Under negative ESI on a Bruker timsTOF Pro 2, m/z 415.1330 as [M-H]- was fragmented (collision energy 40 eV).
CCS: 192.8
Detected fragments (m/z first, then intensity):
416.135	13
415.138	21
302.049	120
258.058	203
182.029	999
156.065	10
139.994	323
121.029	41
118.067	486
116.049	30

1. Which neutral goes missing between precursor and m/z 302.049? C6H11NO
2. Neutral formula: C21H24N2O5S
3. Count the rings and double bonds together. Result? 11
4. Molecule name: [(2-methylpropyl)carbamoyl]methyl 3-(2,3-dihydro-1H-indole-1-sulfonyl)benzoate
5. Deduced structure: CC(C)CNC(=O)COC(=O)c1cccc(S(=O)(=O)N2CCc3ccccc32)c1
